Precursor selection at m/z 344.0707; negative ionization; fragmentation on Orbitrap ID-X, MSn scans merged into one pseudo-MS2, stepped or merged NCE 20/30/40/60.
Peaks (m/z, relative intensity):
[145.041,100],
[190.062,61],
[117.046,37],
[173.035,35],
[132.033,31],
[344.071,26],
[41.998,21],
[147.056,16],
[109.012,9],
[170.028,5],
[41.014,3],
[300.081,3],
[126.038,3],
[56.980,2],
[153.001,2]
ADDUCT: [M-H]-
NEUTRAL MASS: 345.0783
FORMULA: C16H15N3O4S
RDBE: 11
GROUPS: carboxylic acid; amide; benzene ring; thiophene; imidazole
SMILES: O=C(O)CC(NC(=O)Cn1c(=O)[nH]c2ccccc21)c1cccs1
